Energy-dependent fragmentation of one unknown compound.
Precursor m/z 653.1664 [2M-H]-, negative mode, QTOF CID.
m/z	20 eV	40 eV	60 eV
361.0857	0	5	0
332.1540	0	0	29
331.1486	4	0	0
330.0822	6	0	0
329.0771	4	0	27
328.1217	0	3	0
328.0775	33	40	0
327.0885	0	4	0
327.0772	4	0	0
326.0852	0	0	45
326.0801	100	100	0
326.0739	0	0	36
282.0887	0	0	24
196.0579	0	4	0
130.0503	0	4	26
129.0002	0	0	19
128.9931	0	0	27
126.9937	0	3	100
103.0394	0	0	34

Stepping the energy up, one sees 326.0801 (C15H17ClNO5-) lose its lead to 126.9937 (C6H4ClO-).
{"fragments": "326.0801 C15H17ClNO5-, 282.0887 C14H17ClNO3-, 130.0503 C5H8NO3-, 126.9937 C6H4ClO-, 103.0394 C4H7O3-", "formula": "C15H18ClNO5", "smiles": "CCC(Oc1ccccc1Cl)C(=O)N1CCOC(C(=O)O)C1"}
